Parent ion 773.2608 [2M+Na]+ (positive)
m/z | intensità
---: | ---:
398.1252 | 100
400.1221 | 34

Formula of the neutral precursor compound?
C19H22ClN3O3
Instrument:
Bruker timsTOF Pro 2
Energy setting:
40 eV
Collision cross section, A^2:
272.7
